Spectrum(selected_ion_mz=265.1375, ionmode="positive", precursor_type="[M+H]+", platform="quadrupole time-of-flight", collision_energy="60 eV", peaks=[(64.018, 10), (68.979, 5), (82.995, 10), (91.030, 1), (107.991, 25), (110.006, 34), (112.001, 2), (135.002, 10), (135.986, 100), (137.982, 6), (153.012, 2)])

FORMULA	C14H20N2OS
GROUPS	amide; nitrile; thiophene
SMILES	CCCCN(C(=O)c1cc(C#N)cs1)C(C)CC
NAME	N-(butan-2-yl)-N-butyl-4-cyanothiophene-2-carboxamide
